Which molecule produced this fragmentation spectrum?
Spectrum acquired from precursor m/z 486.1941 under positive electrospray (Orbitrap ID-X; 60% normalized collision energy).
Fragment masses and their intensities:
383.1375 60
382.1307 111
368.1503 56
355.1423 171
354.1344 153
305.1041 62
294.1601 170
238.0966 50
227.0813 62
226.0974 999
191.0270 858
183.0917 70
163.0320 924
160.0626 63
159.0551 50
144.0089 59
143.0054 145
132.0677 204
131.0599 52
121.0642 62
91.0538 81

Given [M+H]+, one obtains M = 486.1941 - 1.0073 = 485.1868 Da.
Accurate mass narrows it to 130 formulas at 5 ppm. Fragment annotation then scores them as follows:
C20H29F5N3O3P +0.3 ppm, 95%
C19H26ClF2N9O2 +0.4 ppm, 99%
C18H26F2N9O3P +0.8 ppm, 97%
C27H27N5O2S -3.6 ppm, 97%
Tie-break: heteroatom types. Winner C27H27N5O2S (-3.6 ppm, RDBE 17); runner-up C19H26ClF2N9O2 needs more element kinds.
Assign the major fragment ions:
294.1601 C18H20N3O+, loss of C9H8N2OS
226.0974 C13H12N3O+, loss of C14H16N2OS
191.0270 C9H7N2OS+, loss of C18H21N3O
163.0320 C8H7N2S+, loss of C19H21N3O2
159.0551 C9H7N2O+, loss of C18H21N3OS
132.0677 C8H8N2+, loss of C19H20N3O2S
131.0599 C8H7N2+, loss of C19H21N3O2S
Pieces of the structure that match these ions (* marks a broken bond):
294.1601 *c1nc2c(-c3ccccc3)cn(C)c2c(=O)n1CCC(C)C
226.0974 *c1nc2c(-c3ccccc3)cn(C)c2c(=O)n1*
191.0270 *SCc1cc(=O)n2ccccc2n1
159.0551 *Cc1cc(=O)n2ccccc2n1
The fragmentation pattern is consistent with CC(C)CCn1c(SCc2cc(=O)n3ccccc3n2)nc2c(-c3ccccc3)cn(C)c2c1=O, formula C27H27N5O2S.
